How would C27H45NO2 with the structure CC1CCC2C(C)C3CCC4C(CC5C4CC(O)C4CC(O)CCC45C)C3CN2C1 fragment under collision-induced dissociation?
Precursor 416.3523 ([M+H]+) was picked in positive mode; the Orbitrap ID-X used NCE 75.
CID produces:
INTENSE	98.096 [C6H12N+],119.085 [C9H11+],416.353 [C27H46NO2+]
MODERATE	55.054 [C4H7+],56.049 [C3H6N+],67.054 [C5H7+],69.070 [C5H9+],79.054 [C6H7+],81.069 [C6H9+],91.054 [C7H7+],93.069 [C7H9+],95.085 [C7H11+],105.069 [C8H9+],107.085 [C8H11+],145.101 [C11H13+]
FAINT	109.101 [C8H13+],117.069 [C9H9+],126.127 [C8H16N+],131.085 [C10H11+]
